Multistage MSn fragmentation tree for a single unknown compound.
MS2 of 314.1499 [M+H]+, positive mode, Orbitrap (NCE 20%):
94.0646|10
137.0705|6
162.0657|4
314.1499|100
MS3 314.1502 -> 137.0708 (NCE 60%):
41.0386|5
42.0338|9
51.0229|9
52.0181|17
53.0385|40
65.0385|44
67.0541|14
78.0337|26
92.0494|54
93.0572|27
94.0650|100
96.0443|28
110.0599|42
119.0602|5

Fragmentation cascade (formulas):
C17H20N3O3+ -(C10H11NO2)-> C7H9N2O+
Q: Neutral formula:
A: C17H19N3O3
Q: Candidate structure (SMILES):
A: CCOc1ccc(C=NNC(=O)c2ccc(C)nc2)cc1OC
